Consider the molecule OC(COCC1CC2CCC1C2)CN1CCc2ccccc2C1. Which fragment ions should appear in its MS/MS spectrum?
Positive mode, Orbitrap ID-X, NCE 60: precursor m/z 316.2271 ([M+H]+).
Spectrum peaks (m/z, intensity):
[
44.049,10 [C2H6N+]
67.054,100 [C5H7+]
81.070,12 [C6H9+]
86.060,19 [C4H8NO+]
88.075,8 [C4H10NO+]
104.070,5 [C4H10NO2+]
105.070,4 [C8H9+]
109.101,23 [C8H13+]
117.070,7 [C9H9+]
119.085,10 [C9H11+]
131.073,4 [C9H9N+]
144.081,3 [C10H10N+]
146.096,98 [C10H12N+]
172.112,11 [C12H14N+]
190.123,22 [C12H16NO+]
208.133,3 [C12H18NO2+]
]
